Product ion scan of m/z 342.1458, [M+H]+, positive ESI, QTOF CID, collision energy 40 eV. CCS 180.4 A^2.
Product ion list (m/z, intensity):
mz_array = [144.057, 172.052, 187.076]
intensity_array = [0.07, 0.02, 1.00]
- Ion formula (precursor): C18H20N3O4+
- Formula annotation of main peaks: 187.076 C12H11O2+
- Interpret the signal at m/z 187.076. C12H11O2+
- Product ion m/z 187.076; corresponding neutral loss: C6H9N3O2
- Provide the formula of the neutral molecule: C18H19N3O4
- Structure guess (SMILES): CC(C)c1ccc2occ(C(=O)N3CCOCC3c3ncon3)c2c1
